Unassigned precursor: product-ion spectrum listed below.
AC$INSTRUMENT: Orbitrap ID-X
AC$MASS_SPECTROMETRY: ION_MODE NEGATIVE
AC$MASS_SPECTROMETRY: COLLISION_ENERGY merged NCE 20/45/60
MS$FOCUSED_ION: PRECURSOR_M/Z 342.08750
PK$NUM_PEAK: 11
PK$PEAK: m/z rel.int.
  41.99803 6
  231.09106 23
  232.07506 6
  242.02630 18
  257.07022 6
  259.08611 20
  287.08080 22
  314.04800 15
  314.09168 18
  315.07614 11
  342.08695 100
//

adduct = [M-H]-
neutral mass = 343.0957
precursor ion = C20H12N3O3-
fragments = 314.09168 C19H12N3O2-, 41.99803 CNO-
neutral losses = CO (carbon monoxide) to 314.09168
diagnostic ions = 41.99803 = cyanate
formula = C20H13N3O3
rdbe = 16
groups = benzene ring, pyridine, furan, pyrimidine
smiles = Cc1ccc(-c2cc(-c3ccco3)c3c(n2)oc2c(=O)nc[nH]c23)cc1
